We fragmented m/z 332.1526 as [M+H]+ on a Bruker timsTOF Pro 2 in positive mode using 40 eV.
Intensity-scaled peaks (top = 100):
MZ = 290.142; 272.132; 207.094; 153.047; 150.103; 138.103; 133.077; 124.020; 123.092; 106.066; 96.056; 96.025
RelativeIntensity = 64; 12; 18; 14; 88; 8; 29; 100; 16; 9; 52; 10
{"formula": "C16H18FN5O2", "groups": "amide, pyridine, piperidine, pyrazole, aryl fluoride", "smiles": "C1C(c2n[nH]cc2NC(C)=O)CCCN1C(=O)c1ccncc1F", "name": "N-{3-[1-(3-fluoropyridine-4-carbonyl)piperidin-3-yl]-1H-pyrazol-4-yl}acetamide"}
